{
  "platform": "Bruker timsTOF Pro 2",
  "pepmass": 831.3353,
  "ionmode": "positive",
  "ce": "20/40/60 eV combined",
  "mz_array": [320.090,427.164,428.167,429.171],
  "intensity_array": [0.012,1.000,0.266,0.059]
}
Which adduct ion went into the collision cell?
[2M+Na]+
Mass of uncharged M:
404.1736
Identify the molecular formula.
C24H24N2O4
RDB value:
14
List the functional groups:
amide; methoxy; benzene ring
What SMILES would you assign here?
COc1ccc(C)cc1NC(=O)COc1ccccc1C(=O)NCc1ccccc1
